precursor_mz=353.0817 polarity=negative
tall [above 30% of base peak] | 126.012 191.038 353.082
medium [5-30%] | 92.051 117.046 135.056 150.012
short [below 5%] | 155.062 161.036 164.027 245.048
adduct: [M-H]-
formula: C18H15ClN4O2
fragments: 191.038 C10H8ClN2-, 135.056 C7H7N2O-, 92.051 C6H6N-
name: N-(4-carbamoylphenyl)-1-(3-chlorophenyl)-5-methyl-1H-pyrazole-4-carboxamide
smiles: Cc1c(C(=O)Nc2ccc(C(N)=O)cc2)cnn1-c1cccc(Cl)c1
instrument: Bruker timsTOF Pro 2
collision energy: 20/40/60 eV combined
ccs: 191.5
